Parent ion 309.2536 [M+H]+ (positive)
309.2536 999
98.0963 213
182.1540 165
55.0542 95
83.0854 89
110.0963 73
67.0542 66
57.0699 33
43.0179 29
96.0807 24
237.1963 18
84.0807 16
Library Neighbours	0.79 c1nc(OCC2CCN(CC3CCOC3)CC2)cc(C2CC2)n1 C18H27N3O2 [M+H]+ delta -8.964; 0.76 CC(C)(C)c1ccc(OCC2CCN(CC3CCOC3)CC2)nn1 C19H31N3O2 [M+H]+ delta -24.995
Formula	C18H32N2O2
Precursor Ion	C18H33N2O2+
Groups	amide, tertiary amine, piperidine
Smiles	C1CC(CNC(=O)CC2CCCC2)CCN1C1CCOCC1
Instrument	Orbitrap ID-X, MSn scans merged into one pseudo-MS2
Collision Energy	NCE 20/40/60 merged
